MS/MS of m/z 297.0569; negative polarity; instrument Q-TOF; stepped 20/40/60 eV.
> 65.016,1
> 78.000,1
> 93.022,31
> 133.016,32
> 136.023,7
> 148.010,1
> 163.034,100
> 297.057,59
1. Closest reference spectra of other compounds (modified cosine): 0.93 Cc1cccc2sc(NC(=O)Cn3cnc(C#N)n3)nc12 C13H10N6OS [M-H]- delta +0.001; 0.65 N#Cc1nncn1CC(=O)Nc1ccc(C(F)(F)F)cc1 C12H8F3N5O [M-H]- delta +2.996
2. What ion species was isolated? [M-H]-
3. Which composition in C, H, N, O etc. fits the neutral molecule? C13H10N6OS
4. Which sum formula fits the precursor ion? C13H9N6OS-
5. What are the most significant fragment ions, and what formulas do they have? 163.034 C8H7N2S-; 136.023 C7H6NS-; 133.016 C5HN4O-; 93.022 C3HN4-
6. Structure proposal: Cc1ccc2nc(NC(=O)Cn3cnc(C#N)n3)sc2c1
